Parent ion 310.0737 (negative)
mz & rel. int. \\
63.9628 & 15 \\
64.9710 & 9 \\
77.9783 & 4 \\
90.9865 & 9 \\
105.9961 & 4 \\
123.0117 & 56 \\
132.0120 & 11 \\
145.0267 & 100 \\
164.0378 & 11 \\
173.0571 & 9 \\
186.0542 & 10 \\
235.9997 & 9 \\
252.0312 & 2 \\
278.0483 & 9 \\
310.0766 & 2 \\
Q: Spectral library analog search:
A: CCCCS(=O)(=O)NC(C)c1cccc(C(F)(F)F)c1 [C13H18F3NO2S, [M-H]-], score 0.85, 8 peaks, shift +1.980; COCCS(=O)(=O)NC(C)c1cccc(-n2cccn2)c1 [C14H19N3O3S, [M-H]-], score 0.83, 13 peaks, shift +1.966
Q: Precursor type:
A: [M-H]-
Q: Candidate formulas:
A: C12H16F3NO3S (+2.2 ppm), C8H18N5O4PS (-2.4 ppm), C7H12ClF2N9O (-3.7 ppm), C12H11F2N5O3 (-6.5 ppm), C12H14ClN5O3 (+7.9 ppm); 53 CHNOPSFCl formulas within 10 ppm
Q: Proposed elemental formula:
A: C12H16F3NO3S
Q: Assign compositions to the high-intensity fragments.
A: 164.0378 C5H10NO3S-; 145.0267 C7H4F3-; 132.0120 C4H6NO2S-; 123.0117 C3H7O3S-; 63.9628 O2S-
Q: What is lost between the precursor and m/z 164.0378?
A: C7H5F3
Q: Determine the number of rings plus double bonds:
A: 4
Q: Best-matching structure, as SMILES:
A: COCCS(=O)(=O)NC(C)c1cccc(C(F)(F)F)c1
Q: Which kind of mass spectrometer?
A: Bruker timsTOF Pro 2
Q: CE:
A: 40 eV
Q: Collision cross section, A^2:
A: 166.5
